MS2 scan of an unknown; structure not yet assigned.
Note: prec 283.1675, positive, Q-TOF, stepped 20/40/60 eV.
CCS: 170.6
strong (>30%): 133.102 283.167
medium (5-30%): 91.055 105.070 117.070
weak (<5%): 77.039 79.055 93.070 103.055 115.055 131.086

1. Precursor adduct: [M+H]+
2. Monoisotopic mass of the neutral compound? 282.1593
3. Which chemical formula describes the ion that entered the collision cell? C15H19N6+
4. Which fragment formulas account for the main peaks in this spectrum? 133.102 C10H13+, 117.070 C9H9+, 105.070 C8H9+
5. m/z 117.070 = C9H9+
6. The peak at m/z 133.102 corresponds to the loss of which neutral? C5H6N6
7. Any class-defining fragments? 91.055 = benzyl/tropylium; 77.039 = phenyl
8. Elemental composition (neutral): C15H18N6
9. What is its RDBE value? 10
10. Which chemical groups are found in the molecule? aniline nitrogen, benzene ring, imidazole, pyrimidine
11. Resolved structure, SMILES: CC(C)c1cccc(Cn2cnc3c(N)nc(N)nc32)c1
